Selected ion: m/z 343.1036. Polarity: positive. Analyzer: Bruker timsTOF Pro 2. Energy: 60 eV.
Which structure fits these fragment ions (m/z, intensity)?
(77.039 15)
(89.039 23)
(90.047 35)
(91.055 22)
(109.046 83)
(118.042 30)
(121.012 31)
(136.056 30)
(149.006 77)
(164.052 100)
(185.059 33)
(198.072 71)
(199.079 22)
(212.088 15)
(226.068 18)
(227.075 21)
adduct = [M+H]+
formula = C17H15FN4OS
smiles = Cc1cc(NC(=O)c2ccccc2CSc2nnc[nH]2)ccc1F
